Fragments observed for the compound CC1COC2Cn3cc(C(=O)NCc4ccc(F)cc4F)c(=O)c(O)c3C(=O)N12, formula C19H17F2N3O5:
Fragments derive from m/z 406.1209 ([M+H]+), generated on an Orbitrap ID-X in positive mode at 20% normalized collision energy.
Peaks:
strong (>30%): 406.121 281.077 127.035
medium (5-30%): 363.115
weak (<5%): 388.111
